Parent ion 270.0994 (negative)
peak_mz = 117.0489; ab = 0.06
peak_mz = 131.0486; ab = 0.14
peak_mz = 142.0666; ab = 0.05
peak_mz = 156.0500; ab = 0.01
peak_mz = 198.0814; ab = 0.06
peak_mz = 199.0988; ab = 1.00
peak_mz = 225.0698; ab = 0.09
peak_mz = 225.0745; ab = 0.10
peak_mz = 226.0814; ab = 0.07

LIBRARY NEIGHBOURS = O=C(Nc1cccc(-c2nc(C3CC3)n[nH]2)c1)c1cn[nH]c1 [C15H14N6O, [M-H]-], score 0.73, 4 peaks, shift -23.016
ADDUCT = [M-H]-
CANDIDATE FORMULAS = C9H18FNO7 (-0.2 ppm), C13H13N5O2 (-0.9 ppm), C10H17ClF3N3 (+1.4 ppm), C8H16F3N5S (-4.3 ppm); 20 CHNOPSFCl formulas within 10 ppm
FORMULA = C13H13N5O2
FRAGMENTS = 199.0988 C11H11N4-
SMILES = NC(=O)C(=O)Nc1ccc(-c2nc(C3CC3)n[nH]2)cc1
INSTRUMENT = Bruker timsTOF Pro 2
COLLISION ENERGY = 40 eV
CCS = 170.0
